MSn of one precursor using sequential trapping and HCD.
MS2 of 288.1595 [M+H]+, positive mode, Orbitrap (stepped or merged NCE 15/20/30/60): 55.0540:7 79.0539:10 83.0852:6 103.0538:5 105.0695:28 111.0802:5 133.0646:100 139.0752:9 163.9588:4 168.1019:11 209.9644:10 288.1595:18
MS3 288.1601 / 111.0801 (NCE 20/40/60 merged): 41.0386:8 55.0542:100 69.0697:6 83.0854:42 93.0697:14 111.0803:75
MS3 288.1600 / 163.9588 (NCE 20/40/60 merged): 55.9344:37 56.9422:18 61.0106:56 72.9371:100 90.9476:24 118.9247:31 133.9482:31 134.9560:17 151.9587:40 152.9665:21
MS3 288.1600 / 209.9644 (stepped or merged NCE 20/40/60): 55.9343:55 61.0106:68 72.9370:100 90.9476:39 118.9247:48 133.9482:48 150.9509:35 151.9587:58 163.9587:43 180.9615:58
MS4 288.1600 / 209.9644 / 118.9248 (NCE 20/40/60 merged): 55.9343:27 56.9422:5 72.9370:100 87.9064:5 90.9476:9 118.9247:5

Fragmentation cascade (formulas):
C17H22NO3+, minus C10H11NO2 gives C7H11O+
{"formula": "C17H21NO3", "smiles": "O=C(NCc1cccc2c1OCC2)C12CCCC1OCC2"}
